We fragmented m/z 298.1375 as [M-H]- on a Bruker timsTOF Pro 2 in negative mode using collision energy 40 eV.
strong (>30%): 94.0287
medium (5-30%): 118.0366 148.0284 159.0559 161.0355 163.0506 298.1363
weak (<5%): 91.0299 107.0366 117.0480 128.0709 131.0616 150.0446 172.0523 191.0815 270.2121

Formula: C14H19F2N3O2
Smiles: CCC1CN(C(=O)c2cccc(=O)[nH]2)CCN1CC(F)F
